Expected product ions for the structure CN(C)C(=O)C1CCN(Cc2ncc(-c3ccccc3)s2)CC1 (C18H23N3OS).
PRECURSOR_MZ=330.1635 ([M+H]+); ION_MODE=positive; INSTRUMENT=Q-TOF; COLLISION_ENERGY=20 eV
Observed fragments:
+++ (30-100%): 169.134 [C9H17N2O+]	174.038 [C10H8NS+]	285.106 [C16H17N2OS+]	330.164 [C18H24N3OS+].
